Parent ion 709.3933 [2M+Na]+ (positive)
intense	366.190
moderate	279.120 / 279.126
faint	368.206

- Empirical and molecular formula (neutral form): C18H25N5O2
- MS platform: Bruker timsTOF Pro 2
- Collision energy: 20/40/60 eV combined
- Collision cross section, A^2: 257.0
